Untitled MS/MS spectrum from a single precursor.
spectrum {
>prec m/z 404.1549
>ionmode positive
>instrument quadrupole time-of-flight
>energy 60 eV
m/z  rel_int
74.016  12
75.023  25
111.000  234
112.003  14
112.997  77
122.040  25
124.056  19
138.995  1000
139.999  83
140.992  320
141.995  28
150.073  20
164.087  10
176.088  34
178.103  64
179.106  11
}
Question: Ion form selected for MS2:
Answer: [M+H]+
Question: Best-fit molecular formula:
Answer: C21H23ClFN3O2
Question: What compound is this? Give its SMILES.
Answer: CC(NC(=O)c1ccccc1Cl)C(=O)NCC1CCN(c2ccc(F)cc2)C1
